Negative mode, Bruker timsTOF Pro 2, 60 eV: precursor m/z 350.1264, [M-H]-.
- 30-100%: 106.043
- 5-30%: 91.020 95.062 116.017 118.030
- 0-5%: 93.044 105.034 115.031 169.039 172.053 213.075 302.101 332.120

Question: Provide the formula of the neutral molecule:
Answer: C18H17N5O3
Question: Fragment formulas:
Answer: 332.120 C18H14N5O2-; 118.030 C7H4NO-; 116.017 C7H2NO-; 115.031 C7H3N2-; 95.062 C5H7N2-
Question: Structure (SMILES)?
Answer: Cc1cc(C)n(-c2ccc(NC(=O)c3ccc(C)c([N+](=O)[O-])c3)cn2)n1
